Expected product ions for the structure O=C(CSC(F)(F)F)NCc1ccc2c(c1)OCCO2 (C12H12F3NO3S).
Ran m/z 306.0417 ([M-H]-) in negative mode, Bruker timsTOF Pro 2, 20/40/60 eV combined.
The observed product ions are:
mz,intensity,formula
68.997,21,CF3-
74.971,24,C2FS-
94.977,33,C2HF2S-
100.968,100,CF3S-
114.983,20,C2H2F3S-
306.043,13,C12H11F3NO3S-
